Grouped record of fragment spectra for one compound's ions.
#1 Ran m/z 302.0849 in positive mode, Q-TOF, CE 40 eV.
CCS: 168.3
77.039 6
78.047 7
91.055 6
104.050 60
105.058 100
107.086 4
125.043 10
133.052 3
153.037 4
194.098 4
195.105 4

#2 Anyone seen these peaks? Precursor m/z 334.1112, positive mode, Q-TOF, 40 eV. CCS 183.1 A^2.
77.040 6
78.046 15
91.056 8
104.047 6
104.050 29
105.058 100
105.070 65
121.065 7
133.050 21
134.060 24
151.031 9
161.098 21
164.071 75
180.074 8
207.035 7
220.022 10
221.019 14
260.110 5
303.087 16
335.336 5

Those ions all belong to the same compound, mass 333.1038 from 302.0849 as [M+H-CH3OH]+, 333.1039 from 334.1112 as [M+H]+.
Best-fit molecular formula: C17H19NO4S
Fragment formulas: from the [M+H]+ precursor, 164.071 C9H10NO2+; 134.060 C8H8NO+; 105.070 C8H9+; 105.058 C7H7N+; 104.050 C7H6N+
Propose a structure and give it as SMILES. COC(=O)c1ccc(C)c(NS(=O)(=O)c2ccc(C)cc2C)c1
